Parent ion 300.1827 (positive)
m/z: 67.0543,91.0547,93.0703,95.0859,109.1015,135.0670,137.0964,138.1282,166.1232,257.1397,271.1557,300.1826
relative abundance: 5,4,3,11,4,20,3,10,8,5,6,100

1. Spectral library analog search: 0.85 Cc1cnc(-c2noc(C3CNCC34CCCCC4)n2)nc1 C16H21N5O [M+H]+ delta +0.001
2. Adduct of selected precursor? [M+H]+
3. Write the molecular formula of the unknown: C16H21N5O
4. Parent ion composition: C16H22N5O+
5. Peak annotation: 138.1282 C9H16N+; 135.0670 C6H7N4+; 95.0859 C7H11+
6. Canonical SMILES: Cc1cncnc1-c1noc(C2CNCC23CCCCC3)n1
7. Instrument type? Bruker timsTOF Pro 2
8. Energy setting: 20/40/60 eV combined
9. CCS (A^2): 176.5
